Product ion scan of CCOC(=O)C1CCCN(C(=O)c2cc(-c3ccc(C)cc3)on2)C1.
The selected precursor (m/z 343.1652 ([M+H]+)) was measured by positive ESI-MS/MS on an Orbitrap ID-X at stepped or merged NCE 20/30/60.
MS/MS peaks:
67.0539;0.32, 84.0805;0.18, 94.0650;0.84, 112.0756;0.11, 119.0489;0.41, 138.0549;0.15, 156.1018;0.20, 202.1074;0.09, 204.0656;0.33, 269.1286;0.10, 297.1236;1.00, 343.1648;0.49
